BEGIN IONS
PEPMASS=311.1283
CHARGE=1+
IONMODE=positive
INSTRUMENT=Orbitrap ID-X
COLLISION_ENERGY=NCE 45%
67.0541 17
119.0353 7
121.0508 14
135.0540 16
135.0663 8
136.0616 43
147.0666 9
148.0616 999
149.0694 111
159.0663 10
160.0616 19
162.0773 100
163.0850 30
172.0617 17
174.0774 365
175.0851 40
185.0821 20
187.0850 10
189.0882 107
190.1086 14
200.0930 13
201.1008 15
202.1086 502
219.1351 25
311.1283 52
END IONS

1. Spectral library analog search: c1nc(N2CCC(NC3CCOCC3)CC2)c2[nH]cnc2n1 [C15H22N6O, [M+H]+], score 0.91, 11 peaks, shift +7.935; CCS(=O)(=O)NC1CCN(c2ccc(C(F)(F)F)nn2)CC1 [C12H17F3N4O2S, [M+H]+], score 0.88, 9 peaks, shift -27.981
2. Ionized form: [M+H]+
3. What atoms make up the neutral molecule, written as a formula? C12H18N6O2S
4. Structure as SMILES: CCS(=O)(=O)NC1CCN(c2ncnc3nc[nH]c23)CC1
